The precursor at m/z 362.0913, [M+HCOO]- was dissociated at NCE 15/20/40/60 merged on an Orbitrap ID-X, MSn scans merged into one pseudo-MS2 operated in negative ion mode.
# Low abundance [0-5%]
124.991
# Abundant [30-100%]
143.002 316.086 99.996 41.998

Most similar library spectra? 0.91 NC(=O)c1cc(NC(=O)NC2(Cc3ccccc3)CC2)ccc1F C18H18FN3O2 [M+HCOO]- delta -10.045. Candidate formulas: C11H21F2NO3S2 (0.0 ppm), C16H16ClN3O2 (0.0 ppm), C11H19ClF3N3S (-2.9 ppm), C12H17FN3O4P (-3.1 ppm), C13H17ClFN3O3 (-3.6 ppm); 24 CHNOPSFCl formulas within 5 ppm. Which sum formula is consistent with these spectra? C16H16ClN3O2. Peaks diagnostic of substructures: 41.998 = cyanate. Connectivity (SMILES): O=C1CCC(NC(=O)c2cc(Cl)c[nH]2)C(c2ccccc2)N1.
